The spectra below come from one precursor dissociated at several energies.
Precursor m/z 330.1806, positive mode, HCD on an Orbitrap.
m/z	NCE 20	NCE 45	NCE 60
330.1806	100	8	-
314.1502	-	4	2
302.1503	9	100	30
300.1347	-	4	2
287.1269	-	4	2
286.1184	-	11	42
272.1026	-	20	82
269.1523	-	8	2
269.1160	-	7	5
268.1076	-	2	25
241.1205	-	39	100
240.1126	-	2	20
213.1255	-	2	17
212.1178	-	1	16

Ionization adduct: [M+H]+
Peak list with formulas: 302.1503 C16H20N3O3+, 286.1184 C15H16N3O3+, 272.1026 C14H14N3O3+, 268.1076 C15H14N3O2+, 240.1126 C14H14N3O+, 213.1255 C13H15N3+, 212.1178 C13H14N3+
Best-fit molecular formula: C18H23N3O3
Connectivity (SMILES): COc1cc(Nc2cc(C3CCC3)nc(C)n2)cc(OC)c1OC
